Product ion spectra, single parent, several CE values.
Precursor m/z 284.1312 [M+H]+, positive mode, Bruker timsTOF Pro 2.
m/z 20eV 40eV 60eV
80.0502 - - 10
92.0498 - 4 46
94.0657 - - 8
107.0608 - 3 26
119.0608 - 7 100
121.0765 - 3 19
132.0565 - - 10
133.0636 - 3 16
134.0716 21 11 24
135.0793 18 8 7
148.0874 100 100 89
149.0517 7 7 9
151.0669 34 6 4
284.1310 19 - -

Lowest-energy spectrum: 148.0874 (C8H10N3+) on top. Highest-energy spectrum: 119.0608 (C7H7N2+) on top.
Note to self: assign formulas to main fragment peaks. 151.0669 C8H8FN2+; 148.0874 C8H10N3+; 135.0793 C7H9N3+; 134.0716 C7H8N3+; 133.0636 C7H7N3+; 132.0565 C7H6N3+; 121.0765 C7H9N2+; 119.0608 C7H7N2+
MolecularFormula: C15H14FN5
Can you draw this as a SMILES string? Fc1cccc2[nH]c(CN3CCc4cncnc4C3)nc12
